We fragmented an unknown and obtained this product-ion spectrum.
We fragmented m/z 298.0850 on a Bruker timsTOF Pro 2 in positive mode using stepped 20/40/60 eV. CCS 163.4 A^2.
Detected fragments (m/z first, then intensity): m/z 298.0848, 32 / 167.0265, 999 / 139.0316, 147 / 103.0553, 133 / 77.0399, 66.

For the [M+H]+ case the neutral comes to 298.0850 - 1.0073 = 297.0777 Da.
46 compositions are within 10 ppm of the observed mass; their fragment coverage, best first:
C15H12ClN5 -1.3 ppm, 100%
C14H16ClNO4 +3.2 ppm, 100%
C13H11N7S -6.5 ppm, 100%
Coverage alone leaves C14H16ClNO4 and C15H12ClN5 tied. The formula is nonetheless C14H16ClNO4 (+3.2 ppm, RDBE 7).
Subformula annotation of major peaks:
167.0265 C9H8ClO+, loss of C5H9NO3
139.0316 C8H8Cl+, loss of C6H9NO4
103.0553 C8H7+, loss of C6H10ClNO4
77.0399 C6H5+, loss of C8H12ClNO4; phenyl
Hence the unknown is Cc1cc(Cl)c(C(=O)N2CCOC(C(=O)O)C2)cc1C, corresponding to C14H16ClNO4.
